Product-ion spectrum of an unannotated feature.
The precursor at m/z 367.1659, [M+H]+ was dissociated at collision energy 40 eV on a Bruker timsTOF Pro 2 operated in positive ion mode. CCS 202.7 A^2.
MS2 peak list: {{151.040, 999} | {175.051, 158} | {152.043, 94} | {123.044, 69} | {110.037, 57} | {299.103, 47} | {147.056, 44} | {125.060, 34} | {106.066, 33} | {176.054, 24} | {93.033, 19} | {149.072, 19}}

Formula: C21H22N2O4. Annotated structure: COc1cc(C(=O)Nc2ccc3c(c2)C(=O)NC3)ccc1OC1CCCC1.
